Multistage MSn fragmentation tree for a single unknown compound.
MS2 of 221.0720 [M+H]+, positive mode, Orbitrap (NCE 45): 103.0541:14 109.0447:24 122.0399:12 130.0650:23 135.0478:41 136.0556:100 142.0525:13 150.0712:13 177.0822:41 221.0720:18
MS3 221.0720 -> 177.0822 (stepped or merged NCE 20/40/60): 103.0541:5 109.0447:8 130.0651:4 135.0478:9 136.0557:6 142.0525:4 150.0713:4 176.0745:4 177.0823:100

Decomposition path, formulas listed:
C11H10FN2O2+ -(CO2)-> C10H10FN2+
formula	C11H9FN2O2
name	1-(2-fluorophenyl)-5-methyl-1H-pyrazole-4-carboxylic acid
smiles	Cc1c(C(=O)O)cnn1-c1ccccc1F
